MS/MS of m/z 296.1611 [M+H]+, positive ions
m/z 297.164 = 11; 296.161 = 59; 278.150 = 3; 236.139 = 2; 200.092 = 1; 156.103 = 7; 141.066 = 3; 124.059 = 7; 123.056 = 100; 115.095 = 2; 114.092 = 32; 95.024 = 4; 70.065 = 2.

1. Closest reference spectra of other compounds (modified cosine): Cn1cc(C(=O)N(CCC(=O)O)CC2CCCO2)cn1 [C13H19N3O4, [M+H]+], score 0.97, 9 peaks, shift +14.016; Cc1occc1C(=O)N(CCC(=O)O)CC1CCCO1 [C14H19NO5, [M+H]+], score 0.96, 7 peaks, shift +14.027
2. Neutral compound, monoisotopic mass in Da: 295.1532
3. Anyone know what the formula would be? C14H21N3O4
4. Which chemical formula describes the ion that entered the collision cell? C14H22N3O4+
5. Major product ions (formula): 278.150 C14H20N3O3+; 156.103 C8H14NO2+; 123.056 C6H7N2O+; 114.092 C6H12NO+; 95.024 C4H3N2O+
6. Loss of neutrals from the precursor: H2O (water) to 278.150
7. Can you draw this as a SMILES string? CCn1cc(C(=O)N(CCC(=O)O)CC2CCCO2)cn1
8. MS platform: Bruker timsTOF Pro 2
9. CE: 20 eV
10. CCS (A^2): 168.0
